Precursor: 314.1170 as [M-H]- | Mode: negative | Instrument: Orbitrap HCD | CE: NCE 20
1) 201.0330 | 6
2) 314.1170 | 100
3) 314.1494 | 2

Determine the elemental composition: C13H21N3O4S
Annotated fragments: 201.0330 C7H9N2O3S-
Neutral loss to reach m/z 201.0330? C6H11NO
Structure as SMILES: Cc1noc(C)c1S(=O)(=O)NC1CN(C2CCOCC2)C1
